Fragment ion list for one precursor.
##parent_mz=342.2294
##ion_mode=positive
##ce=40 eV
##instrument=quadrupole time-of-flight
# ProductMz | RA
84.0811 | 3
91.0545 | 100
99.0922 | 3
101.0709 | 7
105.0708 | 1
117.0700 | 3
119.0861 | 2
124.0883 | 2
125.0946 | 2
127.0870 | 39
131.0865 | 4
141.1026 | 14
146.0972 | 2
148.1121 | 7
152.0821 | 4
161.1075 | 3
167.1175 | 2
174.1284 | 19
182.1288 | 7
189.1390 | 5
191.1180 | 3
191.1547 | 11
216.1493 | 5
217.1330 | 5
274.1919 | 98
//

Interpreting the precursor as [M+H]+ gives M = 342.2294 - 1.0073, i.e. 341.2221 Da.
Tolerance 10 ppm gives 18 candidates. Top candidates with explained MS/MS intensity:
C19H27N5O +1.7 ppm, 99%
C16H28FN5O2 -1.7 ppm, 69%
C17H32N3O2P -3.2 ppm, 69%
C18H32ClN3O -3.7 ppm, 58%
C16H31N5OS -8.2 ppm, 68%
Going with C19H27N5O here - most fragments fit it, +1.7 ppm off, RDBE 9.
What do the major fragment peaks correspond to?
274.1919 C16H24N3O+, loss of C3H4N2
174.1284 C12H16N+, loss of C7H12N4O
141.1026 C7H13N2O+, loss of C12H15N3
127.0870 C6H11N2O+, loss of C13H17N3
91.0545 C7H7+, loss of C12H21N5O; benzyl/tropylium
Fragments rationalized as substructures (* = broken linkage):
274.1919 *CC(C)NC(=O)N1CCN(Cc2ccccc2)CC1C
174.1284 *CCN(Cc1ccccc1)CC(*)C
141.1026 *CN1CCN(C(*)=O)C(C)C1
127.0870 *C(=O)N1CCN(*)CC1C
Pretty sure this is CC(Cn1ccnc1)NC(=O)N1CCN(Cc2ccccc2)CC1C - formula checks out as C19H27N5O.
Stereochemistry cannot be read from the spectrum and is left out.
